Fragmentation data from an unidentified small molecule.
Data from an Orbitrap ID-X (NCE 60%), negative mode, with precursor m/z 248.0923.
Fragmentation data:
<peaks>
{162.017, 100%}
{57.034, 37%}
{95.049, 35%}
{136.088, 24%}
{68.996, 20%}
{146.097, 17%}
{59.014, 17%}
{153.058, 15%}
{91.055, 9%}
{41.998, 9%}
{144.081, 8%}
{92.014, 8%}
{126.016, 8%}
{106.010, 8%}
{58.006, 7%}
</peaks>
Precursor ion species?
[M-H]-
Which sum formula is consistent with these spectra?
C13H15NO4
Proposed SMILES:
CC1OCC(=O)N(Cc2ccccc2)C1C(=O)O
